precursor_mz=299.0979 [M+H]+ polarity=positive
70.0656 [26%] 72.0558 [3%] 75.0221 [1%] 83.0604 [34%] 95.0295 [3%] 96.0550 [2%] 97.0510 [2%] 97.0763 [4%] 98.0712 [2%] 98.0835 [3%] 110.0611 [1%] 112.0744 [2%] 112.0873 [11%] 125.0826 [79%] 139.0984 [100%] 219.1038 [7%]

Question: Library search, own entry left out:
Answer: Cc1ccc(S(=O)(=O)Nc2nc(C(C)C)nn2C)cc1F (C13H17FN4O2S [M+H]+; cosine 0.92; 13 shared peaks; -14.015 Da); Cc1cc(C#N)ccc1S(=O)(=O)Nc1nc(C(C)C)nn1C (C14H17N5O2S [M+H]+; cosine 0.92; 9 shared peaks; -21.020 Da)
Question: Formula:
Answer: C12H15FN4O2S
Question: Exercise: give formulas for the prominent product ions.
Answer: 125.0826 C5H9N4+; 112.0873 C5H10N3+
Question: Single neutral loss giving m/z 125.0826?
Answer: C7H7FO2S
Question: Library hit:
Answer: 2-fluoro-N-[1-methyl-3-(propan-2-yl)-1H-1,2,4-triazol-5-yl]benzene-1-sulfonamide
Question: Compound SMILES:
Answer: CC(C)c1nc(NS(=O)(=O)c2ccccc2F)n(C)n1
Question: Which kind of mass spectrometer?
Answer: Bruker timsTOF Pro 2
Question: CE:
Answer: 60 eV
Question: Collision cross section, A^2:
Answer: 163.5
